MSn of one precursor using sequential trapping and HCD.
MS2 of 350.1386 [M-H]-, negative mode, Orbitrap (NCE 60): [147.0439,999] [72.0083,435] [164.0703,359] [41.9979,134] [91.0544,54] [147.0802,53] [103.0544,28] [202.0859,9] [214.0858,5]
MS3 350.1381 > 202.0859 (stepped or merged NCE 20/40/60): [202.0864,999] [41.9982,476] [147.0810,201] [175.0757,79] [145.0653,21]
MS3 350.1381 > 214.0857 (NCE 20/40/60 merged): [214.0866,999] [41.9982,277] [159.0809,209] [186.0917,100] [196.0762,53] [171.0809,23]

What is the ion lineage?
C21H20NO4- -(C9H8O2)-> C12H12NO2-
C21H20NO4- -(C8H8O2)-> C13H12NO2-
What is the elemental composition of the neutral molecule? C21H21NO4
Top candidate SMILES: Cc1cc2occ(CC(=O)NC(Cc3ccccc3)C(=O)O)c2cc1C
